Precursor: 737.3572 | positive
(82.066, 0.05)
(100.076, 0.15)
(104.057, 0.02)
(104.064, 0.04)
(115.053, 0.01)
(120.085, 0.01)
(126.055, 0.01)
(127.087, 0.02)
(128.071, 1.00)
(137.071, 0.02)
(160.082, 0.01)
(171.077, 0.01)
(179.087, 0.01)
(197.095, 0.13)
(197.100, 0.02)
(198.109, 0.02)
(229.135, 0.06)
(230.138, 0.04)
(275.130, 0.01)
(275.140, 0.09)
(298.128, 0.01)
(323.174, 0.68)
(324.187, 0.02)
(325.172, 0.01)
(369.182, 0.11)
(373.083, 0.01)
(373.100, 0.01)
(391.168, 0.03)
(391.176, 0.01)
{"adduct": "[2M+H]+", "formula": "C21H24N2O4", "fragments": "369.182 C21H25N2O4+, 323.174 C20H23N2O2+, 275.140 C15H19N2O3+, 229.135 C14H17N2O+, 197.095 C14H13O+, 128.071 C6H10NO2+, 100.076 C5H10NO+, 82.066 C5H8N+", "smiles": "C1CCN(CC(=O)NCc2ccc(COc3ccccc3)cc2)C1C(=O)O", "name": "(2R)-1-[({[4-(phenoxymethyl)phenyl]methyl}carbamoyl)methyl]pyrrolidine-2-carboxylic acid", "instrument": "Bruker timsTOF Pro 2", "collision_energy": "60 eV", "ccs": "260.3"}
